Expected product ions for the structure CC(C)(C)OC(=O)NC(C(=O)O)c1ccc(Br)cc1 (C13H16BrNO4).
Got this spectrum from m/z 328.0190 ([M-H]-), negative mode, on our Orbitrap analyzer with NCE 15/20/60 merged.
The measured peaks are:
# Intense (over 30%)
78.9182 / 209.9550
# Moderate (5 to 30%)
284.0281 / 41.9980 / 181.9602 / 241.9449
# Faint (up to 5%)
179.9446
